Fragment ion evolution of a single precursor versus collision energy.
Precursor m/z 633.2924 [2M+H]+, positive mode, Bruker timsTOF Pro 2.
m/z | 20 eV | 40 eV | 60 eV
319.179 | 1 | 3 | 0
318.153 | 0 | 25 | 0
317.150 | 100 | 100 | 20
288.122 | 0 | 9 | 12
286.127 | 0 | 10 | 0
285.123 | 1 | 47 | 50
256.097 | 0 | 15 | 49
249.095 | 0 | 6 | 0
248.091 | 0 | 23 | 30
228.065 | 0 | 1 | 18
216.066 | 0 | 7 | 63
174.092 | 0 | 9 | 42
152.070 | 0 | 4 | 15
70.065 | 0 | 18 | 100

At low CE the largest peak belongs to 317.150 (C17H21N2O4+); by high CE, 70.065 (C4H8N+) is largest.
1. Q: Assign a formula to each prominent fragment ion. 317.150 C17H21N2O4+; 288.122 C16H18NO4+; 285.123 C16H17N2O3+; 256.097 C15H14NO3+; 248.091 C13H14NO4+; 228.065 C13H10NO3+; 216.066 C12H10NO3+; 174.092 C11H12NO+
2. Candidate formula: C17H20N2O4
3. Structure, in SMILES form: C1C(=O)N(C2CC2)CC1C(=O)Nc1cc(C(=O)OC)ccc1C
4. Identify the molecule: methyl 3-(1-cyclopropyl-5-oxopyrrolidine-3-amido)-4-methylbenzoate
